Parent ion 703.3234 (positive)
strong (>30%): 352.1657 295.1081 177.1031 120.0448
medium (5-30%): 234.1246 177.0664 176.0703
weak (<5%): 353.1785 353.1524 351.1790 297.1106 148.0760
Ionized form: [2M+H]+. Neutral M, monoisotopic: 351.1583. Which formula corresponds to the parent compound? C20H21N3O3. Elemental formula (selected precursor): C40H43N6O6+. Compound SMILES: O=C(Cc1ccccc1)NCC(=O)Nc1ccc(C(=O)NC2CC2)cc1. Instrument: Bruker timsTOF Pro 2. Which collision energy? 40 eV. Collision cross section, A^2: 269.2.
